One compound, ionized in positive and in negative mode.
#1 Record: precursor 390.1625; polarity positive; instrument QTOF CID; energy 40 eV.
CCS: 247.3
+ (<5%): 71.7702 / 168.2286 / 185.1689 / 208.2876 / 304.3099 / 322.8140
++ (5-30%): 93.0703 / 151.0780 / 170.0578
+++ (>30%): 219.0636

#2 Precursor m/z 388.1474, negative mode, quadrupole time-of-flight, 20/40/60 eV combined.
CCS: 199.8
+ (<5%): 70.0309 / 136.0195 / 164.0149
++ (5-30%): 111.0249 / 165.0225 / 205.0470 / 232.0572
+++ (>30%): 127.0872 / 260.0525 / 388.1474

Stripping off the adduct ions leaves 389.1552 from 390.1625 as [M+H]+, 389.1547 from 388.1474 as [M-H]-.
1. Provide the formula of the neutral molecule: C20H21F2N3O3
2. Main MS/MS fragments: from the [M-H]- precursor, 260.0525 C14H8F2NO2-, 205.0470 C12H7F2O-, 164.0149 C8H3FNO2-, 127.0872 C6H11N2O-, 111.0249 C6H4FO-
3. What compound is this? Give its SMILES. CCN1CCN(C(=O)NCc2ccc(Oc3ccccc3F)c(F)c2)CC1=O
4. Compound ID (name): 4-ethyl-N-{[3-fluoro-4-(2-fluorophenoxy)phenyl]methyl}-3-oxopiperazine-1-carboxamide
